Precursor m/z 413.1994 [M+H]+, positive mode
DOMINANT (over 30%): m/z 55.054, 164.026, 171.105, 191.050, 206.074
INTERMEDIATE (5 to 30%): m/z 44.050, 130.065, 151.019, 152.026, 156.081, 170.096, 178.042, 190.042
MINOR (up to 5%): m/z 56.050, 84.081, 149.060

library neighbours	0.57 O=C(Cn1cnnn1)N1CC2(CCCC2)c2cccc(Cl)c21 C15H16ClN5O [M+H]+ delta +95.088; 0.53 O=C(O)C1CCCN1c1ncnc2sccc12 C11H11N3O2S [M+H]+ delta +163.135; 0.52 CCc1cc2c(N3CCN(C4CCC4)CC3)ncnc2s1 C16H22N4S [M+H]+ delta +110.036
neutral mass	412.1918
candidate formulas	C24H29ClN2O2 (+0.9 ppm), C13H27F2N8O3P (+2.3 ppm), C16H33ClN4O4S (+2.5 ppm), C14H26F6N4O3 (+2.9 ppm); 53 CHNOPSFCl formulas within 5 ppm
formula	C24H29ClN2O2
precursor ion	C24H30ClN2O2+
fragments	206.074 C12H13ClN+; 171.105 C12H13N+; 164.026 C9H7ClN+
diagnostic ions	130.065 = indolylmethyl (quinolinium)
class	Organoheterocyclic compounds > Indoles and derivatives > Indoles
smiles	CC(C)(Cc1c[nH]c2ccc(Cl)cc12)NCCOc1ccccc1OCC1CC1
instrument	Orbitrap ID-X
collision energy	NCE 60
